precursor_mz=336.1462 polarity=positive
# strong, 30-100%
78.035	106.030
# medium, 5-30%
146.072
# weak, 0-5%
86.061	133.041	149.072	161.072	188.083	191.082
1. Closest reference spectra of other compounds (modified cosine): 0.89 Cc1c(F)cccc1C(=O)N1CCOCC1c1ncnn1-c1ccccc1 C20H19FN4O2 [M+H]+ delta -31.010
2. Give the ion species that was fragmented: [M+H]+
3. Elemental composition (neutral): C18H17N5O2
4. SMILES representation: O=C(c1cccnc1)N1CCOCC1c1ncnn1-c1ccccc1
5. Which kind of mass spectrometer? Bruker timsTOF Pro 2
6. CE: 40 eV
7. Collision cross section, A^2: 176.2
